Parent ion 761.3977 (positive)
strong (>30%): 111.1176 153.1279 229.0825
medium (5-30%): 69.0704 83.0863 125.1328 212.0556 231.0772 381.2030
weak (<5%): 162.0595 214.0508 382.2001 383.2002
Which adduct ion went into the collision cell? [2M+H]+. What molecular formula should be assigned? C17H30F2N2O3S. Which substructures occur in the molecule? amide, sulfonamide, piperidine. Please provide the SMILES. CC1(C)CCCCC1CC(=O)NCC1CCN(S(=O)(=O)C(F)F)CC1. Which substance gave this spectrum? N-[(1-difluoromethanesulfonylpiperidin-4-yl)methyl]-2-(2,2-dimethylcyclohexyl)acetamide. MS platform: Bruker timsTOF Pro 2. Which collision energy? 60 eV. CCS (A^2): 272.2.
